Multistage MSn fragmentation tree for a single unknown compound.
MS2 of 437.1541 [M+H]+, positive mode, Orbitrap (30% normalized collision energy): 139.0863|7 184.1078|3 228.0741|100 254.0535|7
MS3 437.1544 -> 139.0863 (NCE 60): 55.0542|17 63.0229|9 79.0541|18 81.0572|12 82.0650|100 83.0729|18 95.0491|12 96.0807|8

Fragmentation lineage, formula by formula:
C19H20F3N6O3+ -(C12H9F3N4O2)-> C7H11N2O+
Q: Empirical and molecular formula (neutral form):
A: C19H19F3N6O3
Q: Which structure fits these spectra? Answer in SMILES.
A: n1c(NC(=O)NCC2CCCC23NC(=O)NC3=O)ccn1-c1cccc(C(F)(F)F)c1
